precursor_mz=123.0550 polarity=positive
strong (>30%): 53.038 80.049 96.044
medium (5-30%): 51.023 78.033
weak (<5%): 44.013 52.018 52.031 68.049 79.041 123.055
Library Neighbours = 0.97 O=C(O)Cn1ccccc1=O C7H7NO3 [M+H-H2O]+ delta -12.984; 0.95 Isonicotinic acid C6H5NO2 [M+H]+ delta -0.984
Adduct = [M+H]+
Neutral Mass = 122.0480
Formula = C6H6N2O
Precursor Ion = C6H7N2O+
Fragments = 80.049 C5H6N+, 79.041 C5H5N+, 78.033 C5H4N+
Class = Organoheterocyclic compounds > Pyridines and derivatives > Pyridinecarboxylic acids and derivatives
Np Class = Alkaloids > Nicotinic acid alkaloids
Groups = amide; pyridine
Smiles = NC(=O)c1cccnc1
Name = nicotinamide
Reported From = Homo sapiens, Crocus sativus, Mus musculus, among others
Instrument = Orbitrap ID-X
Collision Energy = NCE 60
